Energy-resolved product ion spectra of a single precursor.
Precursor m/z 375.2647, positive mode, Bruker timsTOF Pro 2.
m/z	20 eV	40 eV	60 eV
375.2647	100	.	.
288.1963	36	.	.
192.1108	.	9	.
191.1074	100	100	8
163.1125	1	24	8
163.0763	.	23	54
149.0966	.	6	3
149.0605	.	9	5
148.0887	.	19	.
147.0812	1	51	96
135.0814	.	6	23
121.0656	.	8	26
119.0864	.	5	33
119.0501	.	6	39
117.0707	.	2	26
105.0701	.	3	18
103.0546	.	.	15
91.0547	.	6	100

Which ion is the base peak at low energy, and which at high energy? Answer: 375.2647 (C22H35N2O3+) and 91.0547 (C7H7+), respectively.
1. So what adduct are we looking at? [M+H]+
2. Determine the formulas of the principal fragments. 288.1963 C18H26NO2+; 191.1074 C12H15O2+; 163.1125 C11H15O+; 163.0763 C10H11O2+; 147.0812 C10H11O+; 135.0814 C9H11O+; 121.0656 C8H9O+; 119.0864 C9H11+
3. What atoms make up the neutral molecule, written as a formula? C22H34N2O3
4. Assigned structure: CCOc1cc2c(cc1CN1CCC(CN3CCOCC3)CC1)OC(C)C2
5. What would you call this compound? 4-({1-[(5-ethoxy-2-methyl-2,3-dihydro-1-benzofuran-6-yl)methyl]piperidin-4-yl}methyl)morpholine
